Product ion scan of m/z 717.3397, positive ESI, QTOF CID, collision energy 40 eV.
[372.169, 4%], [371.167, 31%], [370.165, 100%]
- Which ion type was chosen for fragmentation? [2M+Na]+
- Formula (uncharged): C20H21N5O
- Formula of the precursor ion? C40H42N10NaO2+
- Determine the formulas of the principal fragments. 370.165 C20H21N5NaO+
